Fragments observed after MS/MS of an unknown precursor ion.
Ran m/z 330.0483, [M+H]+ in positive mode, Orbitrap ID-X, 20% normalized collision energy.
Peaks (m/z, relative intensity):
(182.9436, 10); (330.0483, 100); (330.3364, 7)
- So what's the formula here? C17H16BrNO
- Moieties: amide, benzene ring, aryl bromide
- Proposed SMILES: O=C(Nc1cccc2c1CCCC2)c1ccc(Br)cc1
